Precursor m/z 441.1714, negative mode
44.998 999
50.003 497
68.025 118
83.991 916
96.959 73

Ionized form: [M+HCOO]-
Write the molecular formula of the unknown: C20H24N6OS
Interpreted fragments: 83.991 C3H2NS-; 68.025 C2H2N3-; 50.003 C3N-
Output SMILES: O=C(CN1CCC(Cn2ccnn2)CC1)NC(c1ccccc1)c1nccs1
Which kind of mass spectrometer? Orbitrap ID-X
Collision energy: NCE 60
